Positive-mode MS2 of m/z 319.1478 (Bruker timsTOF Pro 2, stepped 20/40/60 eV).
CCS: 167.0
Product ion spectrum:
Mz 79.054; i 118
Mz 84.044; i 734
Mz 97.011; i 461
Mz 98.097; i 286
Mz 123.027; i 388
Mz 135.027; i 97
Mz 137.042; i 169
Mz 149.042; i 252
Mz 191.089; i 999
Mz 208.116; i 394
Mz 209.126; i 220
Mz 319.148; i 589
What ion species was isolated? [M+H]+. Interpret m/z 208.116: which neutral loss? C5H5NO2. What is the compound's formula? C17H22N2O2S. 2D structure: C1CCCC(C=Cc2cccs2)N(C(=O)C2CCC(=O)N2)C1.
